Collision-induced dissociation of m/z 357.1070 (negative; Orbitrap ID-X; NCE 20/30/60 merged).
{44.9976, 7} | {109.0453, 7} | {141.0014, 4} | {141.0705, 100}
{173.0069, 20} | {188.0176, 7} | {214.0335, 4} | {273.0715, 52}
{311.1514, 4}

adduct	[M-H]-
candidate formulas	C11H23FN4O4S2 (-0.6 ppm), C22H18N2OS (+0.8 ppm), C12H21F6O3P (+2.9 ppm), C16H21Cl2FN4 (+4.3 ppm); 52 CHNOPSFCl formulas within 5 ppm
formula	C22H18N2OS
smiles	O=C(Cc1cccc2ccccc12)NCc1cncc(-c2ccsc2)c1
